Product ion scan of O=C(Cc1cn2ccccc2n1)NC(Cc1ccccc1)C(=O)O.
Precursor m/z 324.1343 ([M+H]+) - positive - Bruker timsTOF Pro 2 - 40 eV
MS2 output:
131.0607=100.0 C8H7N2+
159.0556=16.5 C9H7N2O+
105.0447=6.0
120.0809=3.7 C8H10N+
177.0662=3.3
